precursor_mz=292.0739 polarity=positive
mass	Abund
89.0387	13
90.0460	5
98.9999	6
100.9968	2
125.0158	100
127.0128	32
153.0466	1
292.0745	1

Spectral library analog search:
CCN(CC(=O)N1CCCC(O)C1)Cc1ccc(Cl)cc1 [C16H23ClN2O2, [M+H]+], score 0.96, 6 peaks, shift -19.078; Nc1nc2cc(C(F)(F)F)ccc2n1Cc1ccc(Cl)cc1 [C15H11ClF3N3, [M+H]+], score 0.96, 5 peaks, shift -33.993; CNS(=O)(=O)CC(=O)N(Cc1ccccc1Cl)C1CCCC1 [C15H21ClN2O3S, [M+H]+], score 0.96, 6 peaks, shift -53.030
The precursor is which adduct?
[M+H]+
Molecular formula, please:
C15H14ClNO3
Are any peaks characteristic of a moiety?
125.0158 = chlorobenzyl
Identity:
(4-chlorophenyl)methyl 2-ethoxypyridine-3-carboxylate
Compound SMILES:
CCOc1ncccc1C(=O)OCc1ccc(Cl)cc1
MS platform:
Bruker timsTOF Pro 2
Energy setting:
stepped 20/40/60 eV
Collision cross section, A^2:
167.0
